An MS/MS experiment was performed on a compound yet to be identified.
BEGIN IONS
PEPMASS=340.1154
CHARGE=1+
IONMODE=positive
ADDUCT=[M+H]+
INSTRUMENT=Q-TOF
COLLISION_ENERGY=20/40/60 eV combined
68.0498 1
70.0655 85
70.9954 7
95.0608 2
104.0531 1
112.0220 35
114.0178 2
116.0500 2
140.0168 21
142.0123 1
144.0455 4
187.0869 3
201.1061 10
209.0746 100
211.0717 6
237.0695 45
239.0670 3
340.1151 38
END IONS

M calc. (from [M+H]+): 340.1154 - 1.0073 = 339.1081 Da
Formula: C15H21N3O2S2, +1.8 ppm, RDBE 7 (one of 70 candidates at 10 ppm).
What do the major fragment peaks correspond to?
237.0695 C11H13N2O2S+, loss of C4H9NS
209.0746 C10H13N2OS+, loss of C5H9NOS
201.1061 C9H17N2OS+, loss of C6H5NOS
140.0168 C6H6NOS+, loss of C9H16N2OS
112.0220 C5H6NS+, loss of C10H16N2O2S
70.9954 C3H3S+, loss of C12H19N3O2S
70.0655 C4H8N+, loss of C11H14N2O2S2; pyrrolinium (proline/pyrrolidine immonium)
Fragment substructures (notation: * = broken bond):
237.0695 *C(=O)C1CCCN1C(=O)Cc1csc(C)n1
209.0746 *C1CCCN1C(=O)Cc1csc(C)n1
201.1061 *N1CCCC1C(=O)N1CCSCC1
140.0168 *C(=O)Cc1csc(C)n1
Result: 2-(2-methyl-1,3-thiazol-4-yl)-1-[2-(thiomorpholine-4-carbonyl)pyrrolidin-1-yl]ethan-1-one | C15H21N3O2S2 | C1(C(=O)N2CCSCC2)CCCN1C(=O)Cc1csc(C)n1
A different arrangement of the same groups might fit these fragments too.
